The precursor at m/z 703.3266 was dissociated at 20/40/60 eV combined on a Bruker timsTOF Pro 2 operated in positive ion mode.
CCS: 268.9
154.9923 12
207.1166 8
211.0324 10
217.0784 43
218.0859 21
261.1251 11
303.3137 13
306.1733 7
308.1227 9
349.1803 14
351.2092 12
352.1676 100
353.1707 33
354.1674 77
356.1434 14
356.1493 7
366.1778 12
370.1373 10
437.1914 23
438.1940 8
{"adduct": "[2M+H]+", "formula": "C19H26ClNO3", "precursor_ion": "C38H53Cl2N2O6+", "groups": "amide, alcohol, benzene ring, pyrrolidine, aryl chloride", "smiles": "c1(Cl)cc(OC2CCC2)ccc1C(=O)N1CCC(CO)(CCC)C1"}
